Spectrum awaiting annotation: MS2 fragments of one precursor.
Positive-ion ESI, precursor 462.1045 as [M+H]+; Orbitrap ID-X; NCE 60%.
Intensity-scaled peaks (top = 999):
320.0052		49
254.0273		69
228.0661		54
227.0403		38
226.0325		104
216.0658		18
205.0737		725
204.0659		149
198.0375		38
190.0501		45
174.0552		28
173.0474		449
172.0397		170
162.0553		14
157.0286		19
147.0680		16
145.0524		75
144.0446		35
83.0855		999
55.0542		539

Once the [M+H]+ adduct is accounted for, M = 462.1045 - 1.0073 = 461.0972 Da.
Taking C22H23NO6S2 from the 174 candidates at 5 ppm (+1.2 ppm error, RDBE 12).
Interpreting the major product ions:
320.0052 C14H10NO4S2+, loss of C8H14O2
228.0661 C13H10NO3+, loss of C9H14O3S2
205.0737 C11H11NO3+, loss of C11H13O3S2
204.0659 C11H10NO3+, loss of C11H14O3S2
172.0397 C10H6NO2+, loss of C12H18O4S2
83.0855 C6H11+, loss of C16H13NO6S2
55.0542 C4H7+, loss of C18H17NO6S2
So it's COC(=O)c1c(C)oc2ccc(N(C(=O)C3CCCCC3)S(=O)(=O)c3cccs3)cc12, which fits C22H23NO6S2.
